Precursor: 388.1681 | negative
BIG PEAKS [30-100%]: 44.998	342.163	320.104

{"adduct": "[M+HCOO]-", "candidate_formulas": "C19H22FN3O2 (+0.9 ppm), C11H29N5O3S2 (-3.7 ppm), C9H23F2N9OS (-4.5 ppm); 22 CHNOPSFCl formulas within 5 ppm", "formula": "C19H22FN3O2", "precursor_ion": "C20H23FN3O4-", "groups": "amide; tertiary amine; benzene ring; pyridine; aryl fluoride", "smiles": "n1cccc2cc(C(=O)NCC3CCN3C3CCOCC3)cc(F)c12", "instrument": "Orbitrap ID-X", "collision_energy": "20% (normalized)"}
